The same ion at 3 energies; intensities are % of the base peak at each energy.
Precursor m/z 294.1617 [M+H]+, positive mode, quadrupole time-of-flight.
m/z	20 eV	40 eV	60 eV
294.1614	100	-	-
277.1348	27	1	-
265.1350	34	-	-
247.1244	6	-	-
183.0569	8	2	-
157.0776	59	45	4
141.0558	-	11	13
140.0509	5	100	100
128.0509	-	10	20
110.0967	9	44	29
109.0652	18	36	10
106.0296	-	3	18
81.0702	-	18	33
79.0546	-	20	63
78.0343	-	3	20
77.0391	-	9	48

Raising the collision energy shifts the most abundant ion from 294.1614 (C15H21FN3O2+) to 140.0509 (C7H7FNO+).
{"fragments": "277.1348 C15H18FN2O2+, 265.1350 C14H18FN2O2+, 157.0776 C7H10FN2O+, 140.0509 C7H7FNO+, 128.0509 C6H7FNO+, 110.0967 C7H12N+, 109.0652 C7H9O+, 81.0702 C6H9+", "formula": "C15H20FN3O2", "smiles": "COc1ccnc(CNC(=O)C2NCC23CCCC3)c1F"}
